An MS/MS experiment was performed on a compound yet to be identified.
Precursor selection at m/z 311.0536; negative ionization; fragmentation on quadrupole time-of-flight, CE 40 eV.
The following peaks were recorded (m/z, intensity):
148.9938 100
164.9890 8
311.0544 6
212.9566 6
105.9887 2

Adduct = [M-H]-
Formula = C13H16N2O3S2
Smiles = CC1(C)CCCN1S(=O)(=O)c1ccc2[nH]c(=O)sc2c1
